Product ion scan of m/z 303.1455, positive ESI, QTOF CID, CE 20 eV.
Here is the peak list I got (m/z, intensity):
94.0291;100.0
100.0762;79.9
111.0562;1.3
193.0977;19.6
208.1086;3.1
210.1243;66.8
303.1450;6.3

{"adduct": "[M+H]+", "neutral_mass": "302.1379", "precursor_ion": "C15H19N4O3+", "fragments": "210.1243 C10H16N3O2+, 208.1086 C10H14N3O2+, 193.0977 C10H13N2O2+, 100.0762 C5H10NO+, 94.0291 C5H4NO+", "diagnostic_ions": "100.0762 = methylene-morpholinium", "formula": "C15H18N4O3", "rdbe": "9", "groups": "amide, morpholine", "smiles": "CC1OCCN(C(=O)c2ccc[nH]2)C1c1nc(C2CC2)no1"}
